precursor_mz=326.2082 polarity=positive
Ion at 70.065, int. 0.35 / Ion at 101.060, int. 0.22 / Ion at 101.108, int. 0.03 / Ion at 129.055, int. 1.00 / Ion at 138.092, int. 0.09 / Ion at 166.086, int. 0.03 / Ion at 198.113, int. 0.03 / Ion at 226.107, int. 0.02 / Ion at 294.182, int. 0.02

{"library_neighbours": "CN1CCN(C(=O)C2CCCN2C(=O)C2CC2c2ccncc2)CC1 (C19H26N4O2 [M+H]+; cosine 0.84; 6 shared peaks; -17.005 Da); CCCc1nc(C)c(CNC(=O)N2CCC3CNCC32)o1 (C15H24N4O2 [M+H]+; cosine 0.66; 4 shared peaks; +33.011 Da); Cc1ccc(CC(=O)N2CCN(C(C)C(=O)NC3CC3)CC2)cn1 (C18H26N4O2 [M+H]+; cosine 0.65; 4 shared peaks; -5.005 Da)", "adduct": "[M+H]+", "formula": "C16H27N3O4", "smiles": "COC(=O)CC(C)C(=O)N1CCCC1C(=O)N1CCN(C)CC1", "instrument": "Bruker timsTOF Pro 2", "collision_energy": "40 eV", "ccs": "167.3"}
